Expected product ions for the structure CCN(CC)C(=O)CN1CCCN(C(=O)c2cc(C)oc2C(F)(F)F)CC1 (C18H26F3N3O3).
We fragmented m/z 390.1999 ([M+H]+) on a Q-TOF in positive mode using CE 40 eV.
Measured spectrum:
177.0164 114 C7H4F3O2+
186.0363 20 C8H6F2NO2+
214.0677 20 C10H10F2NO2+
234.0740 55 C10H11F3NO2+
246.0742 999 C11H11F3NO2+
289.1161 84 C13H16F3N2O2+
CCS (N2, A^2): 190.2
